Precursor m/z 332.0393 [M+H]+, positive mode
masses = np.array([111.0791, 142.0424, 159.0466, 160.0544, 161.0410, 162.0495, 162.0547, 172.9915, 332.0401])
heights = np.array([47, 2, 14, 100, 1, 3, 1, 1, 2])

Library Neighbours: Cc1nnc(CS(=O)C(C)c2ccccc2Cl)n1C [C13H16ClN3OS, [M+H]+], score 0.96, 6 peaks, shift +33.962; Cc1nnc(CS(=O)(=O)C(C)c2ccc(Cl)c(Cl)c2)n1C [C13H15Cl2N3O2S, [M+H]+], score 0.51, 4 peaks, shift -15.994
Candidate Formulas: C10H10ClN5O6 (+0.2 ppm), C13H15Cl2N3OS (+2.2 ppm), C10H11FN5O3PS (+4.8 ppm); 91 CHNOPSFCl formulas within 10 ppm
Formula: C13H15Cl2N3OS
Smiles: Cc1nnc(CS(=O)C(C)c2ccc(Cl)c(Cl)c2)n1C
Instrument: Bruker timsTOF Pro 2
Collision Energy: 20 eV
Ccs: 160.9
